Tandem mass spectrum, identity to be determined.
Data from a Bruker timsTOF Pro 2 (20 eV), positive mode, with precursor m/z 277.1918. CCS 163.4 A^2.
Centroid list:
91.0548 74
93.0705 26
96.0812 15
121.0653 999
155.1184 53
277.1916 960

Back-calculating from [M+H]+, 277.1918 - 1.0073 yields a neutral mass of 276.1845 Da.
My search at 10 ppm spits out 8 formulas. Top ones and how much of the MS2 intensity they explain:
C9H24N8S +0.2 ppm, 8%
C16H24N2O2 +2.7 ppm, 100%
C11H25ClN6 +5.8 ppm, 91%
C9H21FN8O +8.3 ppm, 8%
Note: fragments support C16H24N2O2 best. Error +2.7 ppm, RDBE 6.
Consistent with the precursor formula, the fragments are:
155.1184 C8H15N2O+, loss of C8H10O
121.0653 C8H9O+, loss of C8H16N2O
91.0548 C7H7+, loss of C9H18N2O2; benzyl/tropylium
Fragments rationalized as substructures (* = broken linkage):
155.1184 *N1CCCC(CC(N)=O)CC1
121.0653 *Cc1ccccc1OC
91.0548 *Cc1ccccc1*
Identified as c1cccc(CN2CCCC(CC(N)=O)CC2)c1OC (molecular formula C16H24N2O2).
